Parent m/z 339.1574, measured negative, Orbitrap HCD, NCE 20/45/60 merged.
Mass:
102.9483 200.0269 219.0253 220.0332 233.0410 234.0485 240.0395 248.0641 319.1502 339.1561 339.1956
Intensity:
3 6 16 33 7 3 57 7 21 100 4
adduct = [M-H]-
candidate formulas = C19H23F3O2 (-1.0 ppm), C14H29O7P (-1.2 ppm), C16H24N2O6 (+3.6 ppm), C14H21FN6O3 (-3.6 ppm); 24 CHNOPSFCl formulas within 5 ppm
formula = C19H23F3O2
fragments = 319.1502 C19H21F2O2-
smiles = CCCCCCCCC=C1C=C(C(F)(F)F)c2cc(O)c(O)cc21
name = (E/Z)-E64FC26
